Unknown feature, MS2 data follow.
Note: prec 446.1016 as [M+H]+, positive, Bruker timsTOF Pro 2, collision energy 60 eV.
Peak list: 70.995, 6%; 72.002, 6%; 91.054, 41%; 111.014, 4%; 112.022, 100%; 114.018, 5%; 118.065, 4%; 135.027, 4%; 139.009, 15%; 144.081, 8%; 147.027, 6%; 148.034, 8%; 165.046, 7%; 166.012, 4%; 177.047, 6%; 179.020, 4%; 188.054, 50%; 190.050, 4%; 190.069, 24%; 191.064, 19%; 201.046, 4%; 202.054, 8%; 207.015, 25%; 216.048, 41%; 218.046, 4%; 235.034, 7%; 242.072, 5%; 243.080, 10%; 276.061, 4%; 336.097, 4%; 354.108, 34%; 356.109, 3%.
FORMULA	C21H20FN3O3S2
SMILES	Cc1nc(Cc2ccccc2)sc1C(=O)Nc1ccc(F)c(N2CCCS2(=O)=O)c1
